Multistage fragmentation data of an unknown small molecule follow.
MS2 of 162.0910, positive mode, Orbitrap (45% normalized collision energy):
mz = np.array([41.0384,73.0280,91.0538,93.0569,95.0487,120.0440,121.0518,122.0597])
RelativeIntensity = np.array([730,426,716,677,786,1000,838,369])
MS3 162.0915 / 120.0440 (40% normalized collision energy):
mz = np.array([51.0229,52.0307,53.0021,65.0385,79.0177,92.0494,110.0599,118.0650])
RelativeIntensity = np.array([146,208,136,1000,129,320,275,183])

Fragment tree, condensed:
C10H12NO+, minus C3H6 gives C7H6NO+
State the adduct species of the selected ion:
[M+H-H2O]+
Which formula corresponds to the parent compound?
C10H13NO2
What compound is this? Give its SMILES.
Cc1cc(C(=O)O)c(C)n1C1CC1
